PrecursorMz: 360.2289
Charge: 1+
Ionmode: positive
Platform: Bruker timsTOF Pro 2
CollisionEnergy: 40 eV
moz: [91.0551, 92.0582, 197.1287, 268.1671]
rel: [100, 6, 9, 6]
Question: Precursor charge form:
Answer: [M+H]+
Question: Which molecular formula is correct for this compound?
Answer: C20H29N3O3
Question: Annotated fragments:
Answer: 268.1671 C13H22N3O3+, 197.1287 C10H17N2O2+, 91.0551 C7H7+
Question: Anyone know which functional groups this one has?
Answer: amide; tertiary amine; benzene ring; piperazine
Question: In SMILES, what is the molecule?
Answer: CN(C)CC(=O)N1CCN(C(=O)C2CC(OCc3ccccc3)C2)CC1
Question: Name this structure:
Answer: 1-{4-[3-(benzyloxy)cyclobutanecarbonyl]piperazin-1-yl}-2-(dimethylamino)ethan-1-one
